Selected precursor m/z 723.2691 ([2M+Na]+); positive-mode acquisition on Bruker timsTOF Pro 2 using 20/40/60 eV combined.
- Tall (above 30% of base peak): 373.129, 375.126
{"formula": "C18H23ClN2O3"}
